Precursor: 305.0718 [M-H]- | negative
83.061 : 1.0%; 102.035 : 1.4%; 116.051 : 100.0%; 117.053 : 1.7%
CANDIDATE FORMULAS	C21H10N2O (-0.8 ppm), C13H14N4O3S (+1.4 ppm), C7H14ClF3N6O2 (-9.2 ppm), C11H13F3N4OS (+9.3 ppm); 66 CHNOPSFCl formulas within 10 ppm
FORMULA	C13H14N4O3S
FRAGMENTS	116.051 C8H6N-
SMILES	CCCn1c(O)nnc1S(=O)(=O)Cc1ccccc1C#N
INSTRUMENT	Bruker timsTOF Pro 2
COLLISION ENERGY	60 eV
CCS	164.9
